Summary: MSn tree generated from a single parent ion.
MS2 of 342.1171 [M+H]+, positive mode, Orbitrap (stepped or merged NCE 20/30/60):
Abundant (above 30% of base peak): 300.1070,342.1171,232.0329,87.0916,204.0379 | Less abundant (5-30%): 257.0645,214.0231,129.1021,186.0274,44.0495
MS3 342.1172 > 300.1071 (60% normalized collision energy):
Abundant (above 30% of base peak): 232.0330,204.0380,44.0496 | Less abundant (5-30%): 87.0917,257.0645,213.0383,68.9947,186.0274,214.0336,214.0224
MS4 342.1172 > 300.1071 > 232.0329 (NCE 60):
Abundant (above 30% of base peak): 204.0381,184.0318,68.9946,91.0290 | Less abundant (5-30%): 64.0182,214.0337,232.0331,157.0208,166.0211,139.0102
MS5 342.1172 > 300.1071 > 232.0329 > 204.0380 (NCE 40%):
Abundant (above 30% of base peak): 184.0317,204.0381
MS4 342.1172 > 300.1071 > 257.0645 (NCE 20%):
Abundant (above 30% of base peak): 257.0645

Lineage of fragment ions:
C14H15F3N5O2+ -(C2H2O)-> C12H13F3N5O+ -(CH9FN2)-> C11H4F2N3O+ -(CO)-> C10H4F2N3+
C14H15F3N5O2+ -(C2H2O)-> C12H13F3N5O+ -(C2H5N)-> C10H8F3N4O+
{"formula": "C14H14F3N5O2", "smiles": "CC(=O)N1CCN(C(=O)c2cncc3[nH]c(C(F)(F)F)nc23)CC1"}
